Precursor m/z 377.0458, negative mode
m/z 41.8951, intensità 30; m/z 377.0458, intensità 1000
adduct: [M-H]-
formula: C17H18N2O2S3
precursor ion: C17H17N2O2S3-
instrument: Orbitrap ID-X
collision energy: 20% (normalized)
